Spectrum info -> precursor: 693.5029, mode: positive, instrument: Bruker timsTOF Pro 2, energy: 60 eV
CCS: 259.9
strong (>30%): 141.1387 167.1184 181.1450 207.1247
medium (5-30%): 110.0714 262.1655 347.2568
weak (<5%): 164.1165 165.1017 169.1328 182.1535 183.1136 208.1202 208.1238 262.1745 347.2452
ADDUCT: [2M+H]+
FORMULA: C18H30N6O
FRAGMENTS: 207.1247 C10H15N4O+; 181.1450 C9H17N4+; 167.1184 C9H15N2O+
GROUPS: tertiary amine; urea; pyrrolidine
SMILES: CC(C)C(NC(=O)NC1CCN(CC2CC2)C1)c1nnc2n1CCC2
